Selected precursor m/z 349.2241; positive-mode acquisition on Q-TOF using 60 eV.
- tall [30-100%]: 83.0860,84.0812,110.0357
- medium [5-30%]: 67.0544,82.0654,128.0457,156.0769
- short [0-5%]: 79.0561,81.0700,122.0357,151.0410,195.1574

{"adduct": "[M+H]+", "formula": "C18H28N4O3", "precursor_ion": "C18H29N4O3+", "smiles": "CCOC(=O)c1c[nH]n(C2CCN(C(=O)CC3CCCC3)CC2)c1=N"}
